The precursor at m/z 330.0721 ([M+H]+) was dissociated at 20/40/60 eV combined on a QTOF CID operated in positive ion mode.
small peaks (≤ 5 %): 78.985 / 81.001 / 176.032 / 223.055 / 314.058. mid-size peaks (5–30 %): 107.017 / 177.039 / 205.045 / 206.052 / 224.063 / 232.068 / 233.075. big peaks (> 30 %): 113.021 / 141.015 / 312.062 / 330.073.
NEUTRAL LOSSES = H2O (water) to 312.062
FORMULA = C13H13F2N3O3S
SMILES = CS(=O)(=O)CCn1ccc(NC(=O)c2ccc(F)c(F)c2)n1
